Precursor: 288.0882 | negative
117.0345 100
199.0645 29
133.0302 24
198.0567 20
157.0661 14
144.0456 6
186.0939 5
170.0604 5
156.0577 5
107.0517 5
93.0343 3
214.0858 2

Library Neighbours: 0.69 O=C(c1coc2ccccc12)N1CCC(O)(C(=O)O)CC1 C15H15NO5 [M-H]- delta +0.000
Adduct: [M-H]-
Neutral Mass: 289.0950
Formula: C15H15NO5
Fragments: 199.0645 C12H9NO2-; 198.0567 C12H8NO2-; 186.0939 C12H12NO-; 144.0456 C9H6NO-; 117.0345 C8H5O-
Groups: carboxylic acid; amide; benzene ring; morpholine; furan
Smiles: O=C(O)CC1CN(C(=O)c2coc3ccccc23)CCO1
Instrument: Bruker timsTOF Pro 2
Collision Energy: 40 eV
Ccs: 168.5
